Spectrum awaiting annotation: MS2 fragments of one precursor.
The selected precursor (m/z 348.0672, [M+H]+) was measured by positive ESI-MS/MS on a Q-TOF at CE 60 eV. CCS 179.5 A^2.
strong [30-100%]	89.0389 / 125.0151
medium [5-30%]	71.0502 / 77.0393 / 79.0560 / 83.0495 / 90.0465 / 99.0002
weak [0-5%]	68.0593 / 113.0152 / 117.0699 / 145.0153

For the [M+H]+ case the neutral comes to 348.0672 - 1.0073 = 347.0599 Da.
Mass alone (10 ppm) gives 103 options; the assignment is C14H18ClNO5S, error +1.4 ppm, RDBE 6.
Going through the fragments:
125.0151 C7H6Cl+, loss of C7H13NO5S; chlorobenzyl
113.0152 C6H6Cl+, loss of C8H13NO5S
90.0465 C7H6+, loss of C7H13ClNO5S
89.0389 C7H5+, loss of C7H14ClNO5S
83.0495 C5H7O+, loss of C9H12ClNO4S
77.0393 C6H5+, loss of C8H14ClNO5S; phenyl
71.0502 C4H7O+, loss of C10H12ClNO4S
Verdict: 2-[4-(2-chloro-4-methylbenzenesulfonamido)oxan-4-yl]acetic acid, formula C14H18ClNO5S, SMILES Cc1ccc(S(=O)(=O)NC2(CC(=O)O)CCOCC2)c(Cl)c1.
